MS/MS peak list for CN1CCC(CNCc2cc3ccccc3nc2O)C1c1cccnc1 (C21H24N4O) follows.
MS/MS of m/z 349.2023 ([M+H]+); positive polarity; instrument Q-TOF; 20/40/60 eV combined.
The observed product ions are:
103.0545 46
115.0543 45
117.0580 45
120.0812 77
128.0497 42
130.0657 468
132.0814 76
158.0608 999
163.1235 79
175.1238 130
187.0874 174
192.1501 38
266.1296 26
349.2032 590
